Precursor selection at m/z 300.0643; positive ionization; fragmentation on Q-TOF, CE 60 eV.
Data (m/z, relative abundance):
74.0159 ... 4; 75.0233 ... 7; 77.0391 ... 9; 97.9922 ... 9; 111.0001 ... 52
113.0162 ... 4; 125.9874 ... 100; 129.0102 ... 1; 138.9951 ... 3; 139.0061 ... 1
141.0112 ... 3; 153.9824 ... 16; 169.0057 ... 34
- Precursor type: [M+H]+
- Formula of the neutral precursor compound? C13H14ClNO5
- What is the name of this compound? 4-(4-chloro-2-methoxybenzoyl)morpholine-2-carboxylic acid
- Output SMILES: C1C(C(=O)O)OCCN1C(=O)c1ccc(Cl)cc1OC
